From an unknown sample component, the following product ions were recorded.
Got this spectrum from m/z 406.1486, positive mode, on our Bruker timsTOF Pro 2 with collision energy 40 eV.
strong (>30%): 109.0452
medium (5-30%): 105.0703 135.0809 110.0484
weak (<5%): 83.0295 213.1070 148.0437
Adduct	[M+H]+
Fragments	135.0809 C9H11O+; 109.0452 C7H6F+; 105.0703 C8H9+
Diagnostic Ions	109.0452 = fluorobenzyl
Formula	C21H24FNO4S
Name	2-(2,3-dimethylphenoxy)-N-(1,1-dioxo-1lambda6-thiolan-3-yl)-N-[(2-fluorophenyl)methyl]acetamide
Smiles	Cc1cccc(OCC(=O)N(Cc2ccccc2F)C2CCS(=O)(=O)C2)c1C
